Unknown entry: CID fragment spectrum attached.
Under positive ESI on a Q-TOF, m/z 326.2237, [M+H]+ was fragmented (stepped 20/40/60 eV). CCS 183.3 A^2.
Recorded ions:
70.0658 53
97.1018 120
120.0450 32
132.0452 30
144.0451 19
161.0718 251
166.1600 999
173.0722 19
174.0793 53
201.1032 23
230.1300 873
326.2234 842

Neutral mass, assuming [M+H]+: 326.2237 - 1.0073 = 325.2164 Da.
For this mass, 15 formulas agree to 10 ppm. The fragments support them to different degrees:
C17H28FN3O2 -0.4 ppm, 49%
C18H32NO2P -2.0 ppm, 49%
C12H29ClFN7 +2.2 ppm, 56%
C20H27N3O +3.1 ppm, 100%
C17H31N3OS -7.3 ppm, 49%
Fragments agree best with C20H27N3O, which has 9 rings plus double bonds and a +3.1 ppm error.
Proposed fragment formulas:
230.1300 C13H16N3O+, loss of C7H12
166.1600 C11H20N+, loss of C9H8N2O
161.0718 C9H9N2O+, loss of C11H19N
97.1018 C7H13+, loss of C13H15N3O
70.0658 C4H8N+, loss of C16H20N2O
Substructure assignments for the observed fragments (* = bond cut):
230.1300 *N(Cc1nc2ccccc2c(=O)n1C)C1CC1
166.1600 *CN(C1CCC(C)CC1)C1CC1
161.0718 *c1nc2ccccc2c(=O)n1C
97.1018 *C1CCC(C)CC1
The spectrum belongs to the C20H27N3O compound CC1CCC(N(Cc2nc3ccccc3c(=O)n2C)C2CC2)CC1.
